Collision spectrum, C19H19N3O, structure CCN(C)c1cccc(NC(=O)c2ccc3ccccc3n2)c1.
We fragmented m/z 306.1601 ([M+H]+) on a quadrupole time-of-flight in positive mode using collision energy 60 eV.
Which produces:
m/z	Abund	Annotation
77.040	4	C6H5+
101.040	8	C8H5+
102.046	10	C8H6+
128.050	100	C9H6N+
129.058	48	C9H7N+
134.048	5
147.056	17	C8H7N2O+
148.063	10	C8H8N2O+
149.071	4	C8H9N2O+
233.097	4
248.119	5	C16H14N3+
Ion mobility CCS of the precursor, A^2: 182.4
